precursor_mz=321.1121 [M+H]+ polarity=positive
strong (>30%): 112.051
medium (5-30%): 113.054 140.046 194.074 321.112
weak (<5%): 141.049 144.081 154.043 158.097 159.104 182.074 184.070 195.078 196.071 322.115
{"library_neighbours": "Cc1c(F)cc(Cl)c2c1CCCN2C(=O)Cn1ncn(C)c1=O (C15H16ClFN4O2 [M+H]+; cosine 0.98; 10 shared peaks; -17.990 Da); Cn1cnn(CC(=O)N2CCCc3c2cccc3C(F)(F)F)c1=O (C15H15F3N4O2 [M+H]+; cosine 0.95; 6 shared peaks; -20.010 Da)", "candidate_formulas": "C15H17ClN4O2 (+2.6 ppm), C10H22F2N2O3S2 (+2.6 ppm), C11H10F2N10 (-3.0 ppm), C13H21FN2O2S2 (+6.2 ppm); 70 CHNOPSFCl formulas within 10 ppm", "formula": "C15H17ClN4O2", "precursor_ion": "C15H18ClN4O2+", "fragments": "194.074 C11H13ClN+; 182.074 C10H13ClN+; 112.051 C4H6N3O+", "smiles": "c1cc(Cl)c2c(c1C)CCCN2C(=O)Cn1ncn(C)c1=O", "instrument": "Bruker timsTOF Pro 2", "collision_energy": "20/40/60 eV combined", "ccs": "169.0"}
